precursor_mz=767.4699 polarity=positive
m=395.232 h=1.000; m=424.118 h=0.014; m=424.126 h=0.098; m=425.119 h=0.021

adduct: [2M+Na]+
formula: C22H32N2O3
precursor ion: C44H64N4NaO6+
instrument: Bruker timsTOF Pro 2
collision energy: 60 eV
ccs: 282.1
